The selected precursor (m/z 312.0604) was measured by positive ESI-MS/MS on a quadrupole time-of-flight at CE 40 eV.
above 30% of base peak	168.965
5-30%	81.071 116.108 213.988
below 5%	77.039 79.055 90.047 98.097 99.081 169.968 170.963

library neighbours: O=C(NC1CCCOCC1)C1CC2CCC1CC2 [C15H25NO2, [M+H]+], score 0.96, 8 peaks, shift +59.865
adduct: [M+H]+
formula: C14H18BrNO2
groups: amide; benzene ring; aryl bromide
smiles: O=C(Cc1ccccc1Br)NCCC1CCCO1
